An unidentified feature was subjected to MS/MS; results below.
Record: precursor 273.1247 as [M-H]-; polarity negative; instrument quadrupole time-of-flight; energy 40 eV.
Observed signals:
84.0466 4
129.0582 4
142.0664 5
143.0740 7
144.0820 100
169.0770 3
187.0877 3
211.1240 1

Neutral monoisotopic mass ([M-H]-): 273.1247 + 1.0073 = 274.1320 Da
Neutral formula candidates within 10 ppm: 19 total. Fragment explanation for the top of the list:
C15H18N2O3 +0.9 ppm, 100%
C9H19N6O2P +4.6 ppm, 99%
C8H15FN8O2 +6.5 ppm, 99%
C13H15FN6 -8.2 ppm, 97%
m/z 211.1240 fits C14H15N2- from C15H18N2O3 but has no sub-formula in C9H19N6O2P.
Fragment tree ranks C15H18N2O3 first (+0.9 ppm, RDBE 8).
Given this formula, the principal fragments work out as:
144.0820 C10H10N-, loss of C5H7NO3
143.0740 C10H9N-, loss of C5H8NO3
142.0664 C10H8N-, loss of C5H9NO3
129.0582 C9H7N-, loss of C6H10NO3
84.0466 C4H6NO-, loss of C11H11NO2
Fragment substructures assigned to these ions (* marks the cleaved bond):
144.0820 *c1cc2c(C)c(C)ccc2[nH]1
143.0740 *c1cc2c(C)c(C)ccc2[nH]1
142.0664 *c1cc2c(C)c(C)ccc2[nH]1
The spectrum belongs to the C15H18N2O3 compound Cc1ccc2[nH]c(C(=O)NCCCC(=O)O)cc2c1C.
